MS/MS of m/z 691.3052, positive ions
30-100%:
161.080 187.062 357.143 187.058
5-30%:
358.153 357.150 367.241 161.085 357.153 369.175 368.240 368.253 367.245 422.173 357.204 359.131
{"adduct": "[2M+Na]+", "formula": "C15H22N6OS", "fragments": "161.080 C6H10N4Na+", "groups": "urea, thiazole", "smiles": "N(Cc1nnc2n1CCC2)C(=O)Nc1nc(CCC)c(CC)s1", "name": "3-(5-ethyl-4-propyl-1,3-thiazol-2-yl)-1-({5H,6H,7H-pyrrolo[2,1-c][1,2,4]triazol-3-yl}methyl)urea", "instrument": "Bruker timsTOF Pro 2", "collision_energy": "40 eV", "ccs": "260.0"}
